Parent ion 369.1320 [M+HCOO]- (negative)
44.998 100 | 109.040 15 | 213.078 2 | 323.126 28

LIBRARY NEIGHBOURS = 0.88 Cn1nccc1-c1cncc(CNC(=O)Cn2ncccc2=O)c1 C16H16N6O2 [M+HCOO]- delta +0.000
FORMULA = C16H16N6O2
FRAGMENTS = 323.126 C16H15N6O2-, 109.040 C5H5N2O-
SMILES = Cn1cc(-c2cc(CNC(=O)Cn3ncccc3=O)ccn2)cn1
INSTRUMENT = Orbitrap ID-X
COLLISION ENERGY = NCE 15%
